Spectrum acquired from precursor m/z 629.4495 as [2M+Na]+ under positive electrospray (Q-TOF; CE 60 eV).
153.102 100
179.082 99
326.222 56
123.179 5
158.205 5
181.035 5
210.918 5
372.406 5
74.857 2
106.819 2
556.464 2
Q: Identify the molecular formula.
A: C18H29N3O
Q: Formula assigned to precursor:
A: C36H58N6NaO2+
Q: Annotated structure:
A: C(C)N1CCC(N(C)C(=O)CC(N)c2ccccc2)C(C)C1
Q: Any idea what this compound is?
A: 3-amino-N-(1-ethyl-3-methylpiperidin-4-yl)-N-methyl-3-phenylpropanamide
